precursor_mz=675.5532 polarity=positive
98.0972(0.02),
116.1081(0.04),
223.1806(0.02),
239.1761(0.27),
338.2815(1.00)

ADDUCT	[2M+H]+
NEUTRAL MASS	337.2729
FORMULA	C19H35N3O2
FRAGMENTS	338.2815 C19H36N3O2+; 239.1761 C13H23N2O2+; 116.1081 C6H14NO+
SMILES	CC1CCN(C2CCC(NC(=O)N3CCCC(O)C3C)CC2)CC1
NAME	3-hydroxy-2-methyl-N-[4-(4-methylpiperidin-1-yl)cyclohexyl]piperidine-1-carboxamide
INSTRUMENT	Bruker timsTOF Pro 2
COLLISION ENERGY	stepped 20/40/60 eV
CCS	278.2
